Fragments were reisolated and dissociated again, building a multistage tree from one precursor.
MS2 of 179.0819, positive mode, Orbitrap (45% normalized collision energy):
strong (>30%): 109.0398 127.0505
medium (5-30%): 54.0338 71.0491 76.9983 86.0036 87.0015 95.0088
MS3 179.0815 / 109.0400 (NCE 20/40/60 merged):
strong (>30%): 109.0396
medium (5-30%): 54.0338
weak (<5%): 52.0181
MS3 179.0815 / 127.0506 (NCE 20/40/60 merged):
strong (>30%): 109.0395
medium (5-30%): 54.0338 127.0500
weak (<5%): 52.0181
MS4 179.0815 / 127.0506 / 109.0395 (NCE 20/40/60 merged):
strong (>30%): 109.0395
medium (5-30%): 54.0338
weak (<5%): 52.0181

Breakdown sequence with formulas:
C9H11N2O2+, minus C4H6O gives C5H5N2O+
C9H11N2O2+, minus C4H4 gives C5H7N2O2+, minus H2O gives C5H5N2O+
1. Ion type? [M+H-H2O]+
2. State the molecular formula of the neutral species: C9H12N2O3
3. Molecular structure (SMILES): n1(C)nc(C(=O)O)cc1C1CCCO1
